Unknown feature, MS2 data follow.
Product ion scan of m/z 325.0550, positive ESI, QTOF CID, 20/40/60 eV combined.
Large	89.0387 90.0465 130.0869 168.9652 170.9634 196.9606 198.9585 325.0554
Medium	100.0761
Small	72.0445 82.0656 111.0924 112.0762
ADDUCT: [M+H]+
FORMULA: C14H17BrN2O2
SMILES: CCNC(=O)C1CN(C(=O)c2cc(C)cc(Br)c2)C1
